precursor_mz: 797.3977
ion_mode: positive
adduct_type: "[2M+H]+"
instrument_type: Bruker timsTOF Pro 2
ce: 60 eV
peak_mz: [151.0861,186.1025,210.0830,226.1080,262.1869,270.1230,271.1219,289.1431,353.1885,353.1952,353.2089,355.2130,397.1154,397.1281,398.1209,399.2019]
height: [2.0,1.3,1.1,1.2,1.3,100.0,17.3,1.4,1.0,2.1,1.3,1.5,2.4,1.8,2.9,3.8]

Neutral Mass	398.1954
Formula	C21H26N4O4
Precursor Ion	C42H53N8O8+
Groups	carboxylic acid, amide, benzene ring, piperidine, pyrazole
Smiles	Cc1nn(C(C)C)cc1C(=O)Nc1cccc(C(=O)N2CCCCC2C(=O)O)c1
Name	1-{3-[3-methyl-1-(propan-2-yl)-1H-pyrazole-4-amido]benzoyl}piperidine-2-carboxylic acid
